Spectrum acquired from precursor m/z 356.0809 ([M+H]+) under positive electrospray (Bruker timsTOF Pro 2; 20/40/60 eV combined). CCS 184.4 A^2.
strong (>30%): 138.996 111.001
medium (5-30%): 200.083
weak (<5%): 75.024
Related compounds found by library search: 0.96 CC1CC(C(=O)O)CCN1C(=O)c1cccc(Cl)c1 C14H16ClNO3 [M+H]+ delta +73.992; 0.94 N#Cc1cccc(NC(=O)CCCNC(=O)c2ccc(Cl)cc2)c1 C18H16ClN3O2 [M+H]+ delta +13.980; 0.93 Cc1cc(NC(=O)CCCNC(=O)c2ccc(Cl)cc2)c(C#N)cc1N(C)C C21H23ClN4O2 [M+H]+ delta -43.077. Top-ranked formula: C18H14ClN3O3. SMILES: Cc1cc(C(=O)Nc2ccccc2NC(=O)c2ccc(Cl)cc2)on1.
